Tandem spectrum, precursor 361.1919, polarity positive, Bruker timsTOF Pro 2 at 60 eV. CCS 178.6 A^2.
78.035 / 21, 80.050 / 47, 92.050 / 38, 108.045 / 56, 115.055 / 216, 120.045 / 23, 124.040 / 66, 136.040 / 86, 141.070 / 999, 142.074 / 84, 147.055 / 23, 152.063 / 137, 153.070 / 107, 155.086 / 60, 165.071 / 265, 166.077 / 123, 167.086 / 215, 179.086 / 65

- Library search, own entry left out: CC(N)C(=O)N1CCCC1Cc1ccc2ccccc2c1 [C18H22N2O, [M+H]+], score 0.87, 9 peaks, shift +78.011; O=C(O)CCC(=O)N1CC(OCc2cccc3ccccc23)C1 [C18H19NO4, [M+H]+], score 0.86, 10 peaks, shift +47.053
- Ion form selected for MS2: [M+H]+
- MONOISOTOPIC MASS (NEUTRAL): 360.1838
- Formulas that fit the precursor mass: C17H29ClF4O (+0.9 ppm), C23H24N2O2 (+2.3 ppm), C13H22F2N8O2 (+3.5 ppm), C17H26F2N2O4 (-4.0 ppm); 57 CHNOPSFCl formulas within 10 ppm
- Elemental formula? C23H24N2O2
- Fragment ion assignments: 167.086 C13H11+; 165.071 C13H9+; 141.070 C11H9+
- Which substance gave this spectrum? 2-({2-methyl-2-[(naphthalen-1-yl)methyl]pyrrolidin-1-yl}methyl)pyridine-3-carboxylic acid
- Please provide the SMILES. CC1(Cc2cccc3ccccc23)CCCN1Cc1ncccc1C(=O)O
